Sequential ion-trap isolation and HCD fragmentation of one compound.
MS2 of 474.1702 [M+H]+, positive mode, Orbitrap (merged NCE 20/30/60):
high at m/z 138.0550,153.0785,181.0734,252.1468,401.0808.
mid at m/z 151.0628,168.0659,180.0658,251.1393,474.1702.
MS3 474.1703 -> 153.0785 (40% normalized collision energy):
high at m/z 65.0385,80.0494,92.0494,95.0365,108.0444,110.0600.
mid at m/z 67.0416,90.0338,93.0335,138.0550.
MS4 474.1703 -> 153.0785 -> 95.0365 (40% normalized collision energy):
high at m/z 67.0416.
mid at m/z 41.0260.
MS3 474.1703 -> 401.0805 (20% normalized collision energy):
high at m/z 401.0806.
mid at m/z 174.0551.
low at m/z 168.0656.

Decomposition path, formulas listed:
C23H28N3O6S+ -(C15H17N2O4S)-> C8H11NO2+ -(C3H6O)-> C5H5NO+
C23H28N3O6S+ -(C4H11N)-> C19H17N2O6S+
Provide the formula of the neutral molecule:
C23H27N3O6S
What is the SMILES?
CCN(CC)C(=O)c1cc(NS(=O)(=O)c2ccc3[nH]c(=O)cc(C)c3c2)c(OC)c(OC)c1
